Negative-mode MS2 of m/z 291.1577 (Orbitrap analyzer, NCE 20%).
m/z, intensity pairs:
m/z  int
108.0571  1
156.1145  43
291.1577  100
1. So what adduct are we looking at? [M-H]-
2. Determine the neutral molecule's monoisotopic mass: 292.1648
3. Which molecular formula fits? C13H20N6O2
4. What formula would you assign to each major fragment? 156.1145 C7H14N3O-
5. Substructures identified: amide; tertiary amine; urea; piperazine
6. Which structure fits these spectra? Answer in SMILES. CNC(=O)CN1CCN(C(=O)Nc2ccnnc2C)CC1
